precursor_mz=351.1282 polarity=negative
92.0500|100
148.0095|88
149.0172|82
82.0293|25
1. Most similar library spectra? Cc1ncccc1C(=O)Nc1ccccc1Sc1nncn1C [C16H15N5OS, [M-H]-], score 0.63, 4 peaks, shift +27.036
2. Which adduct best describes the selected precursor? [M-H]-
3. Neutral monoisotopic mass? 352.1358
4. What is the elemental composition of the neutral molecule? C19H20N4OS
5. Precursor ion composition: C19H19N4OS-
6. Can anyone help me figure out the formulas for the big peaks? 149.0172 C7H5N2S-, 148.0095 C7H4N2S-, 92.0500 C6H6N-, 82.0293 C4H4NO-
7. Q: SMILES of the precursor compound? O=C(CN1CCN(c2nc3ccccc3s2)CC1)Nc1ccccc1
8. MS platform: Orbitrap ID-X
9. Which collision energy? NCE 60%
